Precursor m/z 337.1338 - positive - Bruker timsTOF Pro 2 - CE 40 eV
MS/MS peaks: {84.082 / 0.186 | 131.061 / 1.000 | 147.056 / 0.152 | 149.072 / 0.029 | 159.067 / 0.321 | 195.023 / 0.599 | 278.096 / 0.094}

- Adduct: [M+H]+
- Elemental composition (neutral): C15H20N4O3S
- Molecular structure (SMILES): CNC(=O)C1CCCCN1S(=O)(=O)c1ccc2c(c1)ncn2C
